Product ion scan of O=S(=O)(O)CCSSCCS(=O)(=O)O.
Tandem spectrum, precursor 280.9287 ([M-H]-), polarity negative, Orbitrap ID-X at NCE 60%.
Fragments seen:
**INTENSE [> 30 %]** 80.9648 [HO3S-]
**MODERATE [5–30 %]** 79.9570 [O3S-] / 138.9526 [C2H3O3S2-] / 140.9682 [C2H5O3S2-]
